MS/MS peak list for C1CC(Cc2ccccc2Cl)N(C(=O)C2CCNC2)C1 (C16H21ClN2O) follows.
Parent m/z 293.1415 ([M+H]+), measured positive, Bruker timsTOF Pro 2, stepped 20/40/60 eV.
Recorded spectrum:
strong (>30%): 125.016 [C7H6Cl+] 264.115 [C15H19ClNO+] 293.142 [C16H22ClN2O+]
medium (5-30%): 70.065 [C4H8N+] 98.060 [C5H8NO+] 196.089 [C11H15ClN+] 208.090 [C12H15ClN+]
CCS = 164.7
